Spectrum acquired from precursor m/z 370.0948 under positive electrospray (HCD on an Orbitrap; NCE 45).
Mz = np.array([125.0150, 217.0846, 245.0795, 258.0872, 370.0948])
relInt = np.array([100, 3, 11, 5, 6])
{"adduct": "[M+H]+", "formula": "C19H16ClN3O3", "diagnostic_ions": "125.0150 = chlorobenzyl", "smiles": "O=c1c(NCc2ccccc2Cl)nccn1-c1ccc2c(c1)OCCO2"}
